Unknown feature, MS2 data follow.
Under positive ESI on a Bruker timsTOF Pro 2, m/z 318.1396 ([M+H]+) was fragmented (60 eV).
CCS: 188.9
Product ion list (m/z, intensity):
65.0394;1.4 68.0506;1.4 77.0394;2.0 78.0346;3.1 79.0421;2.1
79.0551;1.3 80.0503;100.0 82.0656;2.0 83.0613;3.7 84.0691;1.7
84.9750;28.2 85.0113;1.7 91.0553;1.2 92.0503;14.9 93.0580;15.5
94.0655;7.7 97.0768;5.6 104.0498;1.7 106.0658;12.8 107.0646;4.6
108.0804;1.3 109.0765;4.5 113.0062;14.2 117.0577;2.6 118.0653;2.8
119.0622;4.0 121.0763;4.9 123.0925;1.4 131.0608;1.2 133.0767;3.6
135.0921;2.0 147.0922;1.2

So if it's [M+H]+, the molecule itself is 318.1396 - 1.0073 = 317.1323 Da.
39 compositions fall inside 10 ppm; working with C15H19N5OS (+4.1 ppm; RDBE 9).
Observed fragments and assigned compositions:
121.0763 C7H9N2+, loss of C8H11N3OS
106.0658 C7H8N+, loss of C8H12N4OS
97.0768 C5H9N2+, loss of C10H11N3OS
94.0655 C6H8N+, loss of C9H12N4OS
93.0580 C6H7N+, loss of C9H13N4OS
92.0503 C6H6N+, loss of C9H14N4OS
80.0503 C5H6N+, loss of C10H14N4OS
Answer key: 1-(4-ethyl-1,2,3-thiadiazole-5-carbonyl)-4-[(pyridin-4-yl)methyl]piperazine (C15H19N5OS); SMILES CCc1nnsc1C(=O)N1CCN(Cc2ccncc2)CC1
